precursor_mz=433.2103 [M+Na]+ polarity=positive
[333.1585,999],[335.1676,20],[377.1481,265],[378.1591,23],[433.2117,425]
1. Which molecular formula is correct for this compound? C24H30N2O4
2. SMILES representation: CC(C)(C)OC(=O)N1CCC(NC(=O)c2ccc(COc3ccccc3)cc2)CC1
3. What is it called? tert-butyl 4-[4-(phenoxymethyl)benzamido]piperidine-1-carboxylate
4. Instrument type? Bruker timsTOF Pro 2
5. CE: 20 eV
6. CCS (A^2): 217.9
